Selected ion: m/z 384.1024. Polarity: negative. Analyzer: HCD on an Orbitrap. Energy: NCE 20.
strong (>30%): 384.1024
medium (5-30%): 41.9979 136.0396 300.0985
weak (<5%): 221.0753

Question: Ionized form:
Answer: [M-H]-
Question: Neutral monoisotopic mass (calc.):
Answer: 385.1096
Question: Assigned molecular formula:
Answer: C19H19N3O4S
Question: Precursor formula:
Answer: C19H18N3O4S-
Question: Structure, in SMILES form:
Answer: O=C(NC1CC2CC1N(C(=O)Nc1ccc3c(c1)OCO3)C2)c1cccs1
